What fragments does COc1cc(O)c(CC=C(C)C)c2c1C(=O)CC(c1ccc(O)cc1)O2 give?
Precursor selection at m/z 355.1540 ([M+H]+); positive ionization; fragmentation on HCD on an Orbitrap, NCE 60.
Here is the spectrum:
- tall: 179.034
- medium: 107.049	151.039	197.045
- short: 95.049	131.034
